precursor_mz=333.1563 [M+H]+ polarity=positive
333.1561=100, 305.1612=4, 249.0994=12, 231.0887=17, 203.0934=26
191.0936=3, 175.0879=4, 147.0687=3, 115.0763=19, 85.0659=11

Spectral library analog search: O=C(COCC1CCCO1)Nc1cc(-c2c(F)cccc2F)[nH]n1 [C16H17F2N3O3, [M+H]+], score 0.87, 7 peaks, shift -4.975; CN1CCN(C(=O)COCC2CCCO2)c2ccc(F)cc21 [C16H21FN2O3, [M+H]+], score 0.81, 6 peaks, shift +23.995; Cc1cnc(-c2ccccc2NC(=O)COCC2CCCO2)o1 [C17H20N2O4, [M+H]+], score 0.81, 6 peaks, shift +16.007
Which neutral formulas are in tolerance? C16H20N4O4 (+1.7 ppm), C18H27Cl2F (+4.9 ppm), C18H24ClF3 (-8.5 ppm); 49 CHNOPSFCl formulas within 10 ppm
Elemental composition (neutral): C16H20N4O4
Ion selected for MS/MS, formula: C16H21N4O4+
Major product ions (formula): 305.1612 C15H21N4O3+; 249.0994 C11H13N4O3+; 231.0887 C11H11N4O2+; 203.0934 C10H11N4O+; 147.0687 C7H7N4+; 115.0763 C6H11O2+; 85.0659 C5H9O+
Structural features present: amide, methoxy, benzene ring
Proposed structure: COc1cccc(-n2cc(NC(=O)COCC3CCCO3)nn2)c1
Which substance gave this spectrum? N-[1-(3-methoxyphenyl)-1H-1,2,3-triazol-4-yl]-2-[(oxolan-2-yl)methoxy]acetamide
Instrument: Bruker timsTOF Pro 2
Energy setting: 20 eV
Collision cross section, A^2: 179.7
